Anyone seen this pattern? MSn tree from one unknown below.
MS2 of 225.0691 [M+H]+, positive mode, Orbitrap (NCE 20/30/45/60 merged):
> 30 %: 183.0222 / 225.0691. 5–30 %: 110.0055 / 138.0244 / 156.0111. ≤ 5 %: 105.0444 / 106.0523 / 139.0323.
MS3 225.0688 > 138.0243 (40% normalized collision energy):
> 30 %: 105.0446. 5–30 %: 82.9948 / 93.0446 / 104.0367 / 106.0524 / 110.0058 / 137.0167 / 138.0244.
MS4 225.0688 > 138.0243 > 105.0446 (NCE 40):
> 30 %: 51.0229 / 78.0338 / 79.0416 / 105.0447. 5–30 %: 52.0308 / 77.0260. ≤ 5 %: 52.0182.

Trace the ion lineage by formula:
C10H13N2O2S+ -(C4H7O2)-> C6H6N2S+ -(HS)-> C6H5N2+
Formula	C10H12N2O2S
Smiles	CC(C)c1nn(C)c2sc(C(=O)O)cc12
